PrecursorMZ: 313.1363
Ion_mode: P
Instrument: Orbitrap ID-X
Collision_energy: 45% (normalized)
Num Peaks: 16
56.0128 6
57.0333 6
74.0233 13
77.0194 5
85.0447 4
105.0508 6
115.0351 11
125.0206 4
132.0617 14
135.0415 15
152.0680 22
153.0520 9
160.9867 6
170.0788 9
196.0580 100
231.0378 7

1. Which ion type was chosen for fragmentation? [M+H]+
2. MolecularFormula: C12H19F3N2O4
3. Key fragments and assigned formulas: 196.0580 C7H9F3NO2+; 170.0788 C6H11F3NO+; 153.0520 C6H8F3O+; 152.0680 C6H9F3N+; 135.0415 C6H6F3+; 132.0617 C6H8F2N+; 115.0351 C6H5F2+; 105.0508 C5H7F2+
4. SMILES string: O=C(NCC1COCCO1)N1CCC(O)(C(F)(F)F)CC1
